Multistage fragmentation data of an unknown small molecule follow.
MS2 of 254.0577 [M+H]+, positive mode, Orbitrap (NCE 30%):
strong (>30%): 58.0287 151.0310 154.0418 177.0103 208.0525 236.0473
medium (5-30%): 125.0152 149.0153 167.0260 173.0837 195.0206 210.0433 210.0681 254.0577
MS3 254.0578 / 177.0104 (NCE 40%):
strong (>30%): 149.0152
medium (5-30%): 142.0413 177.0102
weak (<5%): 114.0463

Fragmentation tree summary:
C12H13ClNO3+, minus C2H7NO2 gives C10H6ClO+
1. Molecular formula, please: C12H12ClNO3
2. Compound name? 2-(3-chlorophenyl)-1-methyl-5-oxopyrrolidine-3-carboxylic acid
3. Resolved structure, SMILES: CN1C(=O)CC(C(=O)O)C1c1cccc(Cl)c1
